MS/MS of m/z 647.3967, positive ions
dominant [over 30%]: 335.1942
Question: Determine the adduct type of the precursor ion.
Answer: [2M+Na]+
Question: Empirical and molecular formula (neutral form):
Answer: C16H28N2O4
Question: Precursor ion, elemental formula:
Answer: C32H56N4NaO8+
Question: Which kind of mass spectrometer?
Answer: Bruker timsTOF Pro 2
Question: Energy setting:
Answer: 40 eV
Question: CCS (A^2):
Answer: 254.8
